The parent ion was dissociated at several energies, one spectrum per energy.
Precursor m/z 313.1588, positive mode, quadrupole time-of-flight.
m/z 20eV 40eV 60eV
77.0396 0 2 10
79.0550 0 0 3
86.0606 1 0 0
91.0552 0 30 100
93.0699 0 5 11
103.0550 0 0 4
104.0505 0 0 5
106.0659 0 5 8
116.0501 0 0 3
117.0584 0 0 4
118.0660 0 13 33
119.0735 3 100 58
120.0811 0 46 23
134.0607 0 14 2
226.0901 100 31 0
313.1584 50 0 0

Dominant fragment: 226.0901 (C11H16NO2S+) at low energy, 91.0552 (C7H7+) at high energy.
Q: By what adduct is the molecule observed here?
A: [M+H]+
Q: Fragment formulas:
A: 226.0901 C11H16NO2S+, 120.0811 C8H10N+, 119.0735 C8H9N+, 118.0660 C8H8N+, 93.0699 C7H9+, 91.0552 C7H7+
Q: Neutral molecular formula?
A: C15H24N2O3S
Q: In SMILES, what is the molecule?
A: CCCS(=O)(=O)Nc1cc(CN2CCOCC2)ccc1C
